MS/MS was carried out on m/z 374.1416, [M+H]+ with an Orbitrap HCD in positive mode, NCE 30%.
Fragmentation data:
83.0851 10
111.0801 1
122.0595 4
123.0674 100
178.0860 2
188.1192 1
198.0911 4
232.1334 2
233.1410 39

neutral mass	373.1348
precursor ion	C20H24NO4S+
fragments	233.1410 C14H19NO2+; 198.0911 C13H12NO+; 123.0674 C7H9NO+; 122.0595 C7H8NO+; 83.0851 C6H11+
formula	C20H23NO4S
rdbe	10
groups	amide; methoxy; sulfonamide; benzene ring
smiles	S(=O)(=O)(c1ccccc1)N(C(=O)C1CCCCC1)c1ccc(OC)cc1
